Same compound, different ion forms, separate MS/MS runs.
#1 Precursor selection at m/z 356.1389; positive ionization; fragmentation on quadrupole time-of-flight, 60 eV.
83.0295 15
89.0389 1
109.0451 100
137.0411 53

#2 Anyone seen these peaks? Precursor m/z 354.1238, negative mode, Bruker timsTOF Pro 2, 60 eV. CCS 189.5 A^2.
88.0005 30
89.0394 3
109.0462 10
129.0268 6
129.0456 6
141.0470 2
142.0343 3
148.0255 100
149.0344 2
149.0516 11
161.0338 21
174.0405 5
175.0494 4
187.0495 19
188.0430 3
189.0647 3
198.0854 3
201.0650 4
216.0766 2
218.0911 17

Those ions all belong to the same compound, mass 355.1316 from 356.1389 as [M+H]+; 355.1311 from 354.1238 as [M-H]-.
Question: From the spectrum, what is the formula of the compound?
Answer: C17H17F4N3O
Question: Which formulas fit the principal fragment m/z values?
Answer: from the [M+H]+ precursor, 137.0411 C8H6FO+, 109.0451 C7H6F+
Question: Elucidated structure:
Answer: Cc1ccc(C(=O)N2CCCC(c3ncc(C(F)(F)F)[nH]3)C2)cc1F
